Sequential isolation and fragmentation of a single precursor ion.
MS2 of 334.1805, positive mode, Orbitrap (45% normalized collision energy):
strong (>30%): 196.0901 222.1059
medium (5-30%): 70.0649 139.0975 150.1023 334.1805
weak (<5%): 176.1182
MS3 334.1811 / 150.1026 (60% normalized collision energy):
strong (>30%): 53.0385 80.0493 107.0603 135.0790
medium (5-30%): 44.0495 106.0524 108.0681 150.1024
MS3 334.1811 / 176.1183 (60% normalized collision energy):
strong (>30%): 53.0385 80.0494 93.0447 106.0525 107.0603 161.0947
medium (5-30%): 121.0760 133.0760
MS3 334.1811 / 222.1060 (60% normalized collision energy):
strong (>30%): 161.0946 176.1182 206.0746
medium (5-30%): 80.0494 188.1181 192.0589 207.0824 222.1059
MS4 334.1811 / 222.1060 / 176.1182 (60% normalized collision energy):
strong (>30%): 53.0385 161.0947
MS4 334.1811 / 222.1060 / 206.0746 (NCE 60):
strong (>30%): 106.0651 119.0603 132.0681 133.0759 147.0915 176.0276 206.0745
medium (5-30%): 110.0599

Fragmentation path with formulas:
C15H24N7S+, minus C7H12N4S gives C8H12N3+
C15H24N7S+, minus C5H10N4S gives C10H14N3+
C15H24N7S+, minus C4H8N4 gives C11H16N3S+, minus CH2S gives C10H14N3+
C15H24N7S+, minus C4H8N4 gives C11H16N3S+, minus CH4 gives C10H12N3S+
adduct	[M+H]+
formula	C15H23N7S
smiles	CCc1cc(N2CCN(CCn3nccn3)CC2)nc(SC)n1
